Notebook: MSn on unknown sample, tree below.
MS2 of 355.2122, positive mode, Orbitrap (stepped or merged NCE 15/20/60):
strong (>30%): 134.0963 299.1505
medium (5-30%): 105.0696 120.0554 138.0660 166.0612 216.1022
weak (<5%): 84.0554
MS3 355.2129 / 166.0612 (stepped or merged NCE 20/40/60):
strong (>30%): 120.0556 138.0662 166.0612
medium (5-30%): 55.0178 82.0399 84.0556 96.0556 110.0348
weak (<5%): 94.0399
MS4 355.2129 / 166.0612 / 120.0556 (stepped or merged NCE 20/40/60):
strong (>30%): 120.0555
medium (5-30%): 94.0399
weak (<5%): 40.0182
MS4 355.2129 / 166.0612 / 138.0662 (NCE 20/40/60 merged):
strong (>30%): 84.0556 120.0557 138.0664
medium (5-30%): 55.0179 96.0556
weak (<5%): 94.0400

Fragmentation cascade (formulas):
C20H27N4O2+, minus C13H19N gives C7H8N3O2+, minus CH2O2 gives C6H6N3+
C20H27N4O2+, minus C13H19N gives C7H8N3O2+, minus CO gives C6H8N3O+
ADDUCT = [M+H]+
FORMULA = C20H26N4O2
SMILES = Cc1cccc(N2CC(C(=O)Nc3ccnn3C(C)(C)C)CC2=O)c1C
